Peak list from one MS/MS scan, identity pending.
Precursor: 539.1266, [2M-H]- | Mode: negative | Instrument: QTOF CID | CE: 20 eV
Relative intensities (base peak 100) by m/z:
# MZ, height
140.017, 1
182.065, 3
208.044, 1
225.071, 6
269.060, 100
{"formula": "C11H14N2O4S", "smiles": "CCCN(CC(=O)O)C(=O)c1ccc(C(N)=O)s1", "name": "2-[1-(5-carbamoylthiophen-2-yl)-N-propylformamido]acetic acid"}
